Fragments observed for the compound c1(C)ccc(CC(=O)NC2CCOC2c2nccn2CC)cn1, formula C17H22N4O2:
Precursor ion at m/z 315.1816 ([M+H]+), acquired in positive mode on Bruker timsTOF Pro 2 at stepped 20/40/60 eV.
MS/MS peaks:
LARGE, 30-100%: 134.0613 [C8H8NO+], 164.1190 [C9H14N3+], 182.1293 [C9H16N3O+], 315.1824 [C17H23N4O2+]. MEDIUM, 5-30%: 106.0659 [C7H8N+], 137.1081 [C8H13N2+], 152.1191 [C8H14N3+].
Collision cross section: 176.2
